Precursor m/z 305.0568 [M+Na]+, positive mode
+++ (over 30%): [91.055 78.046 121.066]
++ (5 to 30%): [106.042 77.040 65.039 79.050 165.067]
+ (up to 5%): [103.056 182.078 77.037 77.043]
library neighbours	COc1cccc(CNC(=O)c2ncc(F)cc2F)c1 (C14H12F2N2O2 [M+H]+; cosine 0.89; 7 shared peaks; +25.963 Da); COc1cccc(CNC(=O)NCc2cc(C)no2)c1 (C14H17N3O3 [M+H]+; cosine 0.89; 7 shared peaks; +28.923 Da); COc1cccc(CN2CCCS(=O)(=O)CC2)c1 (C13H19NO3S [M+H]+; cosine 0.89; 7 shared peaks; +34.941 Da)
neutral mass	282.0674
formula	C12H14N2O4S
name	1-(3-methoxyphenyl)-N-(5-methyl-1,2-oxazol-3-yl)methanesulfonamide
smiles	COc1cccc(CS(=O)(=O)Nc2cc(C)on2)c1
instrument	Bruker timsTOF Pro 2
collision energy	60 eV
ccs	161.5
